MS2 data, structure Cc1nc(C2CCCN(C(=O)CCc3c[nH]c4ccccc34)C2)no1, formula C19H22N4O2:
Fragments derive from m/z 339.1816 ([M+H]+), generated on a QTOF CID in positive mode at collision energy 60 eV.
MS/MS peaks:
77.039	5	C6H5+
84.081	2	C5H10N+
97.076	3	C5H9N2+
103.054	8
109.077	10	C6H9N2+
126.103	29	C6H12N3+
128.050	3	C9H6N+
130.066	100	C9H8N+
139.087	5	C7H11N2O+
168.114	6	C8H14N3O+
